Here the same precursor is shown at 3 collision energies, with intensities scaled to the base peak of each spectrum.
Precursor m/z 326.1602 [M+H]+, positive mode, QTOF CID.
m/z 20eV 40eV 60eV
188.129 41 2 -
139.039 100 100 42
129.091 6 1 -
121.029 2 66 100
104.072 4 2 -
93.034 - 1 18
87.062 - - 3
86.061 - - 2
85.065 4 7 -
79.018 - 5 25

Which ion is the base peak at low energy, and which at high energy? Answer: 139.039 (C7H7O3+) and 121.029 (C7H5O2+), respectively.
Assigned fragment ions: 188.129 C9H18NO3+; 139.039 C7H7O3+; 121.029 C7H5O2+; 93.034 C6H5O+; 79.018 C5H3O+. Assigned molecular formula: C16H23NO6. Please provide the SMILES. Cc1oc(CN(C)C(=O)C(C)OCC2CCCO2)cc1C(=O)O.
